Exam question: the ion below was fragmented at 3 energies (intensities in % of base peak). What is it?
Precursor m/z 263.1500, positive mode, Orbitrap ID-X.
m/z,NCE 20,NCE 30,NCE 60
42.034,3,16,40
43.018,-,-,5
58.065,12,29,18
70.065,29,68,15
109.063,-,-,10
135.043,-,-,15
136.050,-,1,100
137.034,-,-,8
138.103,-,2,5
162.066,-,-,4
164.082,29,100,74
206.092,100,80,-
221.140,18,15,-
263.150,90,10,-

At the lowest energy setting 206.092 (C10H12N3O2+) is the base peak; at the highest, 136.050 (C6H6N3O+) is.
- Fragmented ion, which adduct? [M+H]+
- Which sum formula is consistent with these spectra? C13H18N4O2
- 2D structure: CCN(C(C)=O)c1ccc(NC(=O)NC2CC2)cn1
